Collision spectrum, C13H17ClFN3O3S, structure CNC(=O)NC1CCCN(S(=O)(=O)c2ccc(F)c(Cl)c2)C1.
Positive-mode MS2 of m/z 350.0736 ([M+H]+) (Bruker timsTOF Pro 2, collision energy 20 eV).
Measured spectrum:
350.0748:63 319.0322:66 293.0526:798 276.0262:999 221.9796:104 192.9530:29
